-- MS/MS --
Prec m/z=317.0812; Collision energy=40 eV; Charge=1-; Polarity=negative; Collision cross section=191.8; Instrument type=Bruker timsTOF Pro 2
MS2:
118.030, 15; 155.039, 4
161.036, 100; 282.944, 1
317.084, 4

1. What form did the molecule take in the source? [M-H]-
2. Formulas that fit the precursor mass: C15H15ClN4O2 (+0.4 ppm), C20H14O4 (-2.3 ppm), C17H15FO5 (-5.9 ppm); 74 CHNOPSFCl formulas within 10 ppm
3. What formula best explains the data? C15H15ClN4O2
4. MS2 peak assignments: 161.036 C8H5N2O2-, 155.039 C7H8ClN2-, 118.030 C7H4NO-
5. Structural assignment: CC(C)c1ncc(Cl)c(C(=O)Nc2ccc(C(N)=O)cc2)n1
